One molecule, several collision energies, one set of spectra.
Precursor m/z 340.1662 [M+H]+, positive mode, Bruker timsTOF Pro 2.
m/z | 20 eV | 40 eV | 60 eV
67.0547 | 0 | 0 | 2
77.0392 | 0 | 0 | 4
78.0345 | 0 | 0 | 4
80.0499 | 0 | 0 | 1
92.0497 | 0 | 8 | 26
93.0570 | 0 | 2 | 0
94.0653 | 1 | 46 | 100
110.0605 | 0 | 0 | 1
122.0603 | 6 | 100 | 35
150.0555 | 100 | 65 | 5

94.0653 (C6H8N+) becomes the base peak at high energy, while 150.0555 (C8H8NO2+) holds that role at low energy.
1. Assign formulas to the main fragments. 150.0555 C8H8NO2+; 122.0603 C7H8NO+; 94.0653 C6H8N+; 92.0497 C6H6N+
2. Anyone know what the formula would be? C19H21N3O3
3. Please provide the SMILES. Cc1ccn(CC(=O)NC2CC(C)N(c3ccccc3)C2=O)c(=O)c1
